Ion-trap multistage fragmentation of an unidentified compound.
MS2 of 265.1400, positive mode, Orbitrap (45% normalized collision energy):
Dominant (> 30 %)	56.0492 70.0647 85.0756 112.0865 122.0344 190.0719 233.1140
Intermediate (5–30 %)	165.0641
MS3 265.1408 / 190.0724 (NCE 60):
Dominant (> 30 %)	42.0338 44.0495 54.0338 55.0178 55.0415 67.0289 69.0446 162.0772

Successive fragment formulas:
C11H17N6O2+, minus C3H9NO gives C8H8N5O+
adduct: [M+H]+
formula: C11H16N6O2
smiles: COCc1cc(=O)n2[nH]c(N3CCNCC3)nc2n1
